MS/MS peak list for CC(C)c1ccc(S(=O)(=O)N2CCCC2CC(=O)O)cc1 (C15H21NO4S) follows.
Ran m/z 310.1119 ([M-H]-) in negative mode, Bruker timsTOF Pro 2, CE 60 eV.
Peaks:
> 30 % | 120.044, 183.049
5–30 % | 216.069
≤ 5 % | 131.089
Collision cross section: 192.4
